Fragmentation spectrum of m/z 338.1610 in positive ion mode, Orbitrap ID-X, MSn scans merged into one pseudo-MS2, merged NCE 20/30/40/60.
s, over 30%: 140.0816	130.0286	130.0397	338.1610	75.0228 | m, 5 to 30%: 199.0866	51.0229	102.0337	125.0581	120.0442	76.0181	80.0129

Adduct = [M+H]+
Neutral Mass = 337.1539
Precursor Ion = C18H20N5O2+
Fragments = 140.0816 C6H10N3O+; 130.0397 C7H4N3+; 130.0286 C8H4NO+
Formula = C18H19N5O2
Rdbe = 12
Groups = amide, nitrile, benzene ring, pyrrolidine
Smiles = CN(C)c1ccc(OC2CCN(C(=O)c3cccc(C#N)c3)C2)nn1
